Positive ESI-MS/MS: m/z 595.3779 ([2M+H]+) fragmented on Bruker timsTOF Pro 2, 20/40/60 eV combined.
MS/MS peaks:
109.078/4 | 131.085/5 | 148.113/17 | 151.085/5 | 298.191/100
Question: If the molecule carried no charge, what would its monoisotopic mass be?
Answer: 297.1841
Question: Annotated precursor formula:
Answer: C36H47N6O2+
Question: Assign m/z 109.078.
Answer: C6H9N2+
Question: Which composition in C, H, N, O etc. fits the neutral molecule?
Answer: C18H23N3O
Question: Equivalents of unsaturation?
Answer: 9
Question: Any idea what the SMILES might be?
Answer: Cc1n[nH]c(C)c1CCC(=O)N1CCc2ccccc2C1C
